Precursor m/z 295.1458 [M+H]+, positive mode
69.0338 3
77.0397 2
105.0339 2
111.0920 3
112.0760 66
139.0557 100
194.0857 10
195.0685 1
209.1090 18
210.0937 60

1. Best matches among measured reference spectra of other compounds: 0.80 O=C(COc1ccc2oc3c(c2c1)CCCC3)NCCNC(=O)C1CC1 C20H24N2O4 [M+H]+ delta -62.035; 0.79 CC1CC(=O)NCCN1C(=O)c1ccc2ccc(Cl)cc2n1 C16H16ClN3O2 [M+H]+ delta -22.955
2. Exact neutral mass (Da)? 294.1380
3. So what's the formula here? C15H19FN2O3
4. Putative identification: N-[2-(cyclopropylformamido)ethyl]-2-(3-fluoro-4-methoxyphenyl)acetamide
5. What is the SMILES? C(=O)(NCCNC(=O)Cc1ccc(OC)c(F)c1)C1CC1
6. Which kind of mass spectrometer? Bruker timsTOF Pro 2
7. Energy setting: 40 eV
8. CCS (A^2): 173.5
